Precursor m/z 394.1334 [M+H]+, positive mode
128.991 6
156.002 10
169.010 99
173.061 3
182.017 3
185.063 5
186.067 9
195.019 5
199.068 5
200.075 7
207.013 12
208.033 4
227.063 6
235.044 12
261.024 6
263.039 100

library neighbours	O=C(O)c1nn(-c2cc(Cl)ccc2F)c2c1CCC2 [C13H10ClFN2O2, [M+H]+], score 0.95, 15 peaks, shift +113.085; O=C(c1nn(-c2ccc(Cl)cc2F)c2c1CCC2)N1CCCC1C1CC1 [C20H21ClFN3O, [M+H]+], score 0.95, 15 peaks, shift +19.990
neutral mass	393.1255
candidate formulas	C14H24ClF4N3OS (-0.9 ppm), C19H21ClFN3O3 (+1.5 ppm), C14H21F2N5O4S (-5.4 ppm), C12H24ClN9S2 (-5.9 ppm); 138 CHNOPSFCl formulas within 10 ppm
formula	C19H21ClFN3O3
smiles	COC1CN(C(=O)c2nn(-c3cccc(Cl)c3F)c3c2CCC3)CC1OC
instrument	Bruker timsTOF Pro 2
collision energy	60 eV
ccs	194.3
